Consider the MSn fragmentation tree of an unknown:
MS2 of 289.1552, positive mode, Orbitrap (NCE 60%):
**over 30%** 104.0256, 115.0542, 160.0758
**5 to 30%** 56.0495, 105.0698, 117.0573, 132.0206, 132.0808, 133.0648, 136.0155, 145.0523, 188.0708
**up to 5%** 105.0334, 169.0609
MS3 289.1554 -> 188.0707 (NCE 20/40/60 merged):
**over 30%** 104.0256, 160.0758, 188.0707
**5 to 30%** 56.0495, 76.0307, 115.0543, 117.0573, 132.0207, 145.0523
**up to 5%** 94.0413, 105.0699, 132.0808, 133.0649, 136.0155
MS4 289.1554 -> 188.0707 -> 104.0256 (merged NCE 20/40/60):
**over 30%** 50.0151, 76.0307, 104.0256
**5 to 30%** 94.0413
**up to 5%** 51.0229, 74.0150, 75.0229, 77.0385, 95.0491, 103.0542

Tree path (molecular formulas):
C16H21N2O3+ -(C5H11NO)-> C11H10NO2+ -(C4H6NO)-> C7H4O+
1. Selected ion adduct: [M+H]+
2. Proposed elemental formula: C16H20N2O3
3. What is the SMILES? COC1CCN(C(=O)c2ccc(C(=O)NC3CC3)cc2)C1
